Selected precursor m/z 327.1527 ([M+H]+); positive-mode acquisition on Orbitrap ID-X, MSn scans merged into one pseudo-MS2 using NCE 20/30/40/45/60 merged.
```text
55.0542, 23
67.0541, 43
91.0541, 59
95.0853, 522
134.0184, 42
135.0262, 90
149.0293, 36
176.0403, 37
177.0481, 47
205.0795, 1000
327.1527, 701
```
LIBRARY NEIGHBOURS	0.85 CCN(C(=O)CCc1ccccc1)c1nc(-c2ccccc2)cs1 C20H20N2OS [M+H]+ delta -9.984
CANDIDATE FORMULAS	C19H22N2OS (+0.4 ppm), C9H20F2N8OS (+1.7 ppm), C11H26N4O3S2 (+2.4 ppm); 19 CHNOPSFCl formulas within 5 ppm
FORMULA	C19H22N2OS
PRECURSOR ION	C19H23N2OS+
DIAGNOSTIC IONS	91.0541 = benzyl/tropylium
SMILES	CCc1ccc(-c2csc(NC(=O)C3CC4CCC3C4)n2)cc1
